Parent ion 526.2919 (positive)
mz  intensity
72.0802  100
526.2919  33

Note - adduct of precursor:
[M+H]+
Identify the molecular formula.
C30H35N7O2
Molecular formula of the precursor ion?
C30H36N7O2+
Key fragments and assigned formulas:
72.0802 C4H10N+
Q: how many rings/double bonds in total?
17
Name:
Almonertinib
Structure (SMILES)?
C=CC(=O)Nc1cc(Nc2nccc(-c3cn(C4CC4)c4ccccc34)n2)c(OC)cc1N(C)CCN(C)C
Instrument:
Orbitrap ID-X
Energy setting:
NCE 20
